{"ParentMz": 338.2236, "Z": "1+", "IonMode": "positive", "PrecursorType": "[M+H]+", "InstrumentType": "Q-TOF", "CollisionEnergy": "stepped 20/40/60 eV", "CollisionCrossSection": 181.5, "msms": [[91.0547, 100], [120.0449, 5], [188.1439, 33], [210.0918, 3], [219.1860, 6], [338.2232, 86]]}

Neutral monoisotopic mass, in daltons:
337.2154
Provide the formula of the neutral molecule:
C21H27N3O
Write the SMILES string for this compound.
CC1CN(Cc2ccccc2)CCC1N(C)C(=O)Cc1cccnc1
